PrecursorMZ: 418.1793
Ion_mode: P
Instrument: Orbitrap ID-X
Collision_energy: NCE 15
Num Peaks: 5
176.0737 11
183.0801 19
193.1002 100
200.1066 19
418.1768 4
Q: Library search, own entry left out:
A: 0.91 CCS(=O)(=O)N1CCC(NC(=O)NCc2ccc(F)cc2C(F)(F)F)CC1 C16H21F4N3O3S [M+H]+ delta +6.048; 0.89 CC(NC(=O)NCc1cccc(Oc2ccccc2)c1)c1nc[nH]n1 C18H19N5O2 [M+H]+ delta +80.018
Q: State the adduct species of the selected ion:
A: [M+H]+
Q: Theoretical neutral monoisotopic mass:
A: 417.1722
Q: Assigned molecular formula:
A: C21H27N3O4S
Q: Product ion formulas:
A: 193.1002 C7H17N2O2S+, 176.0737 C7H14NO2S+
Q: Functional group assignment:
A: sulfonamide; urea; benzene ring; piperidine
Q: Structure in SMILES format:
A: CCS(=O)(=O)N1CCC(NC(=O)NCc2cccc(Oc3ccccc3)c2)CC1
